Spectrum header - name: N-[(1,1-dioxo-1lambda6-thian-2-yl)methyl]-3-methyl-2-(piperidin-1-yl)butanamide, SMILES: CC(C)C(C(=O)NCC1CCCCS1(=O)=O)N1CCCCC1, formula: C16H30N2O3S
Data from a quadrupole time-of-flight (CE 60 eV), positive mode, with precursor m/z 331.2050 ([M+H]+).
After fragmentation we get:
[84.081,22] C5H10N+
[110.097,24] C7H12N+
[124.113,2] C8H14N+
[125.120,14] C8H15N+
[140.144,100] C9H18N+
